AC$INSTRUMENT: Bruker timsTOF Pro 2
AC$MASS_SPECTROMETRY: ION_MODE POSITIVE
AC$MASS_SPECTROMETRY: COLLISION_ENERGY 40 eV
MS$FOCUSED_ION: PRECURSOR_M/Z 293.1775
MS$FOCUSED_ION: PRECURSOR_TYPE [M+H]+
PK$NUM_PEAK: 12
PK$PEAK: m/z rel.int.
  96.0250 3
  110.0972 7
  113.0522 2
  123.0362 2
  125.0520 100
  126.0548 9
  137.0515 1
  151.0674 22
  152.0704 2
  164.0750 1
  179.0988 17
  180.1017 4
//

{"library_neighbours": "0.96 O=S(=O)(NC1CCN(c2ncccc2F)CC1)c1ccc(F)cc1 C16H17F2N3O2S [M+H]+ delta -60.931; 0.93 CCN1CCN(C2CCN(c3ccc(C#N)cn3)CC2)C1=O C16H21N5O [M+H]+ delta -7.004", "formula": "C15H21FN4O", "smiles": "NC(=O)C1CCCN1C1CCN(c2ncccc2F)CC1"}
